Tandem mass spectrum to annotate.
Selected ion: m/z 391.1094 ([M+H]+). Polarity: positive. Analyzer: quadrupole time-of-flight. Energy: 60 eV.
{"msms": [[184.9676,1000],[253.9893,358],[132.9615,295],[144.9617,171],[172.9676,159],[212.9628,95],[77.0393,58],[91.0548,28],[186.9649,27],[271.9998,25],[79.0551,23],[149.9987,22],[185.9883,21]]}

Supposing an [M+H]+ ion, M works out to 391.1094 - 1.0073 = 390.1021 Da.
For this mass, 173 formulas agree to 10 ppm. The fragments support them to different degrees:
C15H21ClFN4O3P -0.7 ppm, 99%
C13H17F2N6O4P +1.1 ppm, 86%
C19H20Cl2N4O +1.8 ppm, 97%
C18H20ClN4O2P +2.3 ppm, 98%
Result: C19H20Cl2N4O (+1.8 ppm, RDBE 11). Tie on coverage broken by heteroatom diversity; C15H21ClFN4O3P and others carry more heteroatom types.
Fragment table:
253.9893 C10H6Cl2N3O+, loss of C9H15N
144.9617 C6H3Cl2+, loss of C13H18N4O
77.0393 C6H5+, loss of C13H16Cl2N4O; phenyl
Cleaved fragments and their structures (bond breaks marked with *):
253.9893 *C(=O)c1nc(C)n(-c2c(Cl)cccc2Cl)n1
144.9617 *c1c(Cl)cccc1Cl
Taken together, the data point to 1-(2,6-dichlorophenyl)-3-(2,3-dicyclopropylazetidine-1-carbonyl)-5-methyl-1H-1,2,4-triazole (C19H20Cl2N4O; Cc1nc(C(=O)N2CC(C3CC3)C2C2CC2)nn1-c1c(Cl)cccc1Cl).
